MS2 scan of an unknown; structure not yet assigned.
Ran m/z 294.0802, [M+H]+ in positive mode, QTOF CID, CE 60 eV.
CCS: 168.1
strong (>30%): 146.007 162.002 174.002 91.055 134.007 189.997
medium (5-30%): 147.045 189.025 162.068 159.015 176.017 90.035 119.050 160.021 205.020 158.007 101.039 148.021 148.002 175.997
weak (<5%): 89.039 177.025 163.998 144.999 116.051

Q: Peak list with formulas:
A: 189.025 C10H7NOS+; 176.017 C9H6NOS+; 174.002 C9H4NOS+; 159.015 C9H5NS+; 91.055 C7H7+
Q: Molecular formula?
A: C14H15NO4S
Q: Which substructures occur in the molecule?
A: ester, methoxy, benzene ring, thiazole
Q: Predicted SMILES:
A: CCOC(=O)c1nc(-c2ccc(OC)c(OC)c2)cs1
